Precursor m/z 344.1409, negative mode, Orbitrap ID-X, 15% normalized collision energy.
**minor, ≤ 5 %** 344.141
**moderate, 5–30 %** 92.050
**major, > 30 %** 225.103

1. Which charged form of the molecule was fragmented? [M-H]-
2. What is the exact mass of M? 345.1477
3. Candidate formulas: C21H19N3O2 (+1.3 ppm), C9H22F2N7O3P (-2.3 ppm), C18H23ClF3N (+3.1 ppm); 31 CHNOPSFCl formulas within 5 ppm
4. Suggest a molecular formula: C21H19N3O2
5. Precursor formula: C21H18N3O2-
6. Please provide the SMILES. CN(C(=O)c1cccc(NC(=O)Nc2ccccc2)c1)c1ccccc1
